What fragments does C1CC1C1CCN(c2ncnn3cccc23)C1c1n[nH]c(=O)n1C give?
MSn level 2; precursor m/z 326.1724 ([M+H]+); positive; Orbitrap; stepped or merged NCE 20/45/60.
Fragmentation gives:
mz,intensity
79.0540,4
91.0540,11
93.0697,13
95.0489,6
112.0503,12
135.0664,9
147.0664,38
150.0661,3
164.0818,5
192.1132,13
227.1293,34
326.1726,100
